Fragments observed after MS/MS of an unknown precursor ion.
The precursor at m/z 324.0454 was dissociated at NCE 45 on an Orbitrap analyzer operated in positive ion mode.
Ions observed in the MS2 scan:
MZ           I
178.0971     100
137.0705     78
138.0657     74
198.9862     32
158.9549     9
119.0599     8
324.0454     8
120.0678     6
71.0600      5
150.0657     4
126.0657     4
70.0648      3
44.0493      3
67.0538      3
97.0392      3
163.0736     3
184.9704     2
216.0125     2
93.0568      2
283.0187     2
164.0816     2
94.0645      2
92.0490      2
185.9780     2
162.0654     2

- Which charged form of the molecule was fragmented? [M+H]+
- Determine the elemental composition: C12H14BrN5O
- Can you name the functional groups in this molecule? methoxy, pyrazole, pyrimidine, aryl bromide
- Deduced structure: COc1cc(N2CC(Cn3cc(Br)cn3)C2)ncn1
